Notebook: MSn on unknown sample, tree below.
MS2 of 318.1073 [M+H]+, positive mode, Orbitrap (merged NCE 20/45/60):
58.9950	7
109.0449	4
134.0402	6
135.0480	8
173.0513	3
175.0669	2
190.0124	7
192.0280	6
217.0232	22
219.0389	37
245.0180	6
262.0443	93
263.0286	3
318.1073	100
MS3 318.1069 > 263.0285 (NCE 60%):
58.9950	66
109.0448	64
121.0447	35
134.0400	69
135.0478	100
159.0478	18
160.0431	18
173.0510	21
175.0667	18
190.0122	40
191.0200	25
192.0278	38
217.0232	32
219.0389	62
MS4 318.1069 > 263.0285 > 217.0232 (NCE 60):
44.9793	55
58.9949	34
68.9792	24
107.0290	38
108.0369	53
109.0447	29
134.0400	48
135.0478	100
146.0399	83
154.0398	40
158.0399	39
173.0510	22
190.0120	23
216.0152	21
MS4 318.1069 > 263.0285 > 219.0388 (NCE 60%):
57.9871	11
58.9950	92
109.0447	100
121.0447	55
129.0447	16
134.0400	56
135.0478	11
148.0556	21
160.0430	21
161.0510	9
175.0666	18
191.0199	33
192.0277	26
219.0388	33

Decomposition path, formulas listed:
C16H17FN3OS+ -(CH10FN)-> C15H7N2OS+
FORMULA	C16H16FN3OS
SMILES	CC(C)(C)NC(=O)c1csc2nc(-c3ccc(F)cc3)cn12
